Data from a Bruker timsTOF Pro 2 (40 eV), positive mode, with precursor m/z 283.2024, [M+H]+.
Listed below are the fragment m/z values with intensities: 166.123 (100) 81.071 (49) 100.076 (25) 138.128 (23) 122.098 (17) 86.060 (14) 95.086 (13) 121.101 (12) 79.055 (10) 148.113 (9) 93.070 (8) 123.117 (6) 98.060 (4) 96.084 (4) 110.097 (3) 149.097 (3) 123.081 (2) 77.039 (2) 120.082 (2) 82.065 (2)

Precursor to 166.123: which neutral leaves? C5H11NO2. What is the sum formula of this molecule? C15H26N2O3. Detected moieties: urea; pyrrolidine. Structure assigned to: 2-cyclopentyl-N-[(1,4-dioxan-2-yl)methyl]pyrrolidine-1-carboxamide. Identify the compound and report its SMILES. O=C(NCC1COCCO1)N1CCCC1C1CCCC1.
